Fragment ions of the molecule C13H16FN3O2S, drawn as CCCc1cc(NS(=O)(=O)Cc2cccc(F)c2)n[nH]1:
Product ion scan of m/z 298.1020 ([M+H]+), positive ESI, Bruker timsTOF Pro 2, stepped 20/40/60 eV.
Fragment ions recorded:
large, over 30%: [109.045 172.055]
medium, 5 to 30%: [83.029 96.056 97.064 130.007 234.141 298.103]
small, up to 5%: [124.087 125.095 174.050]
